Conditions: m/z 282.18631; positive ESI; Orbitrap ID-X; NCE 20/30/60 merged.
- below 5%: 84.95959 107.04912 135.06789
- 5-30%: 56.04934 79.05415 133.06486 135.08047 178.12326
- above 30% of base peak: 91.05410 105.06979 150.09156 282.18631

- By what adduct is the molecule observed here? [M+H-H2O]+
- Mass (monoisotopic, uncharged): 299.1885
- Which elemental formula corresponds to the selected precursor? C19H24NO+
- Give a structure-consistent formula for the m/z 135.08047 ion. C9H11O+
- Which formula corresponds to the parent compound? C19H25NO2
- Classification: Benzenoids > Benzene and substituted derivatives > Phenylpropanes
- Which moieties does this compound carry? phenol; alcohol; secondary amine; benzene ring
- Putative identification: Lopac-N-153
- 2D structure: CC(CCc1ccccc1)NC(C)C(O)c1ccc(O)cc1
